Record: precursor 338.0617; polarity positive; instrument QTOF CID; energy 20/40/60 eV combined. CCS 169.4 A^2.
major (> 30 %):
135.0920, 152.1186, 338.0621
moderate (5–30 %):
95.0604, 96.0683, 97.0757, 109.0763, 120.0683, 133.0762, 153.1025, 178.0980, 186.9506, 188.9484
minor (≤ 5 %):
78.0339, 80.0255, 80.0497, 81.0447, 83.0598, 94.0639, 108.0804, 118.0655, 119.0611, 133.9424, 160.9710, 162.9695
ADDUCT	[M+H]+
FORMULA	C13H16BrN5O
NAME	4-bromo-3-methyl-N-{2-methyl-5H,6H,7H,8H-imidazo[1,2-a]pyridin-6-yl}-1H-pyrazole-5-carboxamide
SMILES	Cc1cn2c(n1)CCC(NC(=O)c1[nH]nc(C)c1Br)C2
